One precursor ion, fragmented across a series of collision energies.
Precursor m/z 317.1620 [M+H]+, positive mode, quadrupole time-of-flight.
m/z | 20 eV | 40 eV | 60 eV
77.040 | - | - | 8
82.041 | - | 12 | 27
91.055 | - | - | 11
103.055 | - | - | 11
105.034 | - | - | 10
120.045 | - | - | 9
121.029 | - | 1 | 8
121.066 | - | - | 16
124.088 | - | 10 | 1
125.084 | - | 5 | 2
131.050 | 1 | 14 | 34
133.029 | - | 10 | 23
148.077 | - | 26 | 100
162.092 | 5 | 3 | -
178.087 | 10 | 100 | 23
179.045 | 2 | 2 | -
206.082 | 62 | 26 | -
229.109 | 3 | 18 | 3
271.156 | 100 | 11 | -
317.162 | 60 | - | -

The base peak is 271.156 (C15H19N4O+) when the collision energy is low and 148.077 (C9H10NO+) when it is high.
- Interpreted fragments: 271.156 C15H19N4O+; 229.109 C12H13N4O+; 206.082 C11H12NO3+; 178.087 C10H12NO2+; 148.077 C9H10NO+; 133.029 C8H5O2+; 131.050 C9H7O+; 121.066 C8H9O+
- What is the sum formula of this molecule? C16H20N4O3
- SMILES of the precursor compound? C(c1ncnn1C(C)C)N1CCOc2ccccc2C1C(=O)O
